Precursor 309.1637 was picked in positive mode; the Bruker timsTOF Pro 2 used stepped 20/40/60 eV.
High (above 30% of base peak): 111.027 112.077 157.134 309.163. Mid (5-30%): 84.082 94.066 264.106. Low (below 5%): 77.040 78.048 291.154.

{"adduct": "[M+H]+", "formula": "C16H24N2O2S", "smiles": "Cc1ccc(CCC(=O)N2CCC(C(=O)N(C)C)CC2)s1"}
